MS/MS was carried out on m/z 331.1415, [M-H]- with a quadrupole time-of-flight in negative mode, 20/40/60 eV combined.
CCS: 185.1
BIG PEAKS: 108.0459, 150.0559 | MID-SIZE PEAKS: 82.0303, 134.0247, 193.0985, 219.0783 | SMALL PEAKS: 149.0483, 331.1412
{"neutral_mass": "332.1485", "precursor_ion": "C16H19N4O4-", "fragments": "219.0783 C11H11N2O3-, 193.0985 C10H13N2O2-, 150.0559 C8H8NO2-, 134.0247 C7H4NO2-, 108.0459 C6H6NO-, 82.0303 C4H4NO-", "formula": "C16H20N4O4", "groups": "amide; urea; benzene ring", "smiles": "CC(=O)Nc1cccc(OCCNC(=O)NCc2cc(C)on2)c1", "name": "N-{3-[2-({[(5-methyl-1,2-oxazol-3-yl)methyl]carbamoyl}amino)ethoxy]phenyl}acetamide"}
